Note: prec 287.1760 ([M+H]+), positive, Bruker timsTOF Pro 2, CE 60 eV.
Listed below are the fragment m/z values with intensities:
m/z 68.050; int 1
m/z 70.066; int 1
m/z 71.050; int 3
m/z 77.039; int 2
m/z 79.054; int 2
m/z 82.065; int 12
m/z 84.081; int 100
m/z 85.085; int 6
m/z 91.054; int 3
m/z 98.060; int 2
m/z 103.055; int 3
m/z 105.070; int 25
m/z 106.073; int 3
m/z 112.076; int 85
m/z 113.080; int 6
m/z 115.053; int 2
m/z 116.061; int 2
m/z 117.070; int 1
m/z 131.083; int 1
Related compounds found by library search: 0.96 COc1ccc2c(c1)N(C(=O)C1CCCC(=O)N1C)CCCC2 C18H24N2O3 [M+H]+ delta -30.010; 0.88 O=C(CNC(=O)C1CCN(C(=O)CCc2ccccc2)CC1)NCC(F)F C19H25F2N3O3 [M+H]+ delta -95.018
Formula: C17H22N2O2
Peak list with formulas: 112.076 C6H10NO+; 105.070 C8H9+; 103.055 C8H7+; 91.054 C7H7+; 84.081 C5H10N+; 82.065 C5H8N+; 71.050 C4H7O+
Give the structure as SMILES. CN1C(=O)CCCC1C(=O)N1CCCc2ccccc2C1
